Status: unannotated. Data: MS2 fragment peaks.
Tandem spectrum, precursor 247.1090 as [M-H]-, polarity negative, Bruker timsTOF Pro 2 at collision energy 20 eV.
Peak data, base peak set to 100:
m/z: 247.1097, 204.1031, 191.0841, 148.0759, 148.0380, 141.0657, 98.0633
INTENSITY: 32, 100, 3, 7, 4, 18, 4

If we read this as [M-H]-, the neutral should be 247.1090 + 1.0073 = 248.1163 Da.
A 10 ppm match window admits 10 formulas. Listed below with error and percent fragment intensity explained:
C13H16N2O3 +0.7 ppm, 95%
C10H17FN2O4 -3.9 ppm, 90%
C8H17ClN6O +4.2 ppm, 92%
C7H17N6O2P +4.9 ppm, 97%
Fragment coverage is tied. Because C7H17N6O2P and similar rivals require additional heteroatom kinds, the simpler C13H16N2O3 is chosen (+0.7 ppm; RDBE 7).
Formulas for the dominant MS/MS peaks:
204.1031 C12H14NO2-, loss of isocyanic acid (CHNO)
191.0841 C10H11N2O2-, loss of C3H4O
148.0759 C9H10NO-, loss of C4H5NO2
141.0657 C6H9N2O2-, loss of C7H6O
Likely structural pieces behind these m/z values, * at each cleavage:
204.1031 *C(C)C(C)C(=O)N(*)Cc1cccc(O)c1
191.0841 *C(C)NC(=O)N(*)Cc1cccc(O)c1
141.0657 *N1C(=O)NC(C)C(C)C1=O
Final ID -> c1(CN2C(=O)NC(C)C(C)C2=O)cccc(O)c1 | C13H16N2O3
